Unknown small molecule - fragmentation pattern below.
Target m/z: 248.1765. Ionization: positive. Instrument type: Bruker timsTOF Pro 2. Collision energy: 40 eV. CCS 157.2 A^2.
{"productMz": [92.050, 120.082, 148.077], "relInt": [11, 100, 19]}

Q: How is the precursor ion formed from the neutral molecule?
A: [M+H]+
Q: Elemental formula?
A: C14H21N3O
Q: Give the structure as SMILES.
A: CC1CN(C(=O)CCCc2ccccn2)CCN1
